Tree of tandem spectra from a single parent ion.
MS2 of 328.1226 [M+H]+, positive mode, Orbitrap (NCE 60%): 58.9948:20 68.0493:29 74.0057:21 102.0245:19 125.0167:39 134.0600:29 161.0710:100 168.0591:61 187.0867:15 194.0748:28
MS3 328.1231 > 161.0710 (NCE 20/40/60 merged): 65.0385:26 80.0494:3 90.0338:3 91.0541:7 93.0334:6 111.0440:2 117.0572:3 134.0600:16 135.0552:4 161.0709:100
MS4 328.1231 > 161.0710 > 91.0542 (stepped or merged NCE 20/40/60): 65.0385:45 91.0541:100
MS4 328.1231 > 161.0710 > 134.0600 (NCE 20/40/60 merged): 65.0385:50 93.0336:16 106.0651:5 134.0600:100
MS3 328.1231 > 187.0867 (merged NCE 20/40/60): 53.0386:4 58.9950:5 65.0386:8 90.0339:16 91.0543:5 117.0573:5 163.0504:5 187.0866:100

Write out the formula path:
C16H18N5OS+ -(C7H9N3S)-> C9H9N2O+ -(CHN)-> C8H8NO+
C16H18N5OS+ -(C5H7N3S)-> C11H11N2O+
Question: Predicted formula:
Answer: C16H17N5OS
Question: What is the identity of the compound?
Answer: 2-[4-(5-cyclopropyl-1,3,4-thiadiazol-2-yl)piperazin-1-yl]-1,3-benzoxazole
Question: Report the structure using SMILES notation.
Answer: c1ccc2oc(N3CCN(c4nnc(C5CC5)s4)CC3)nc2c1
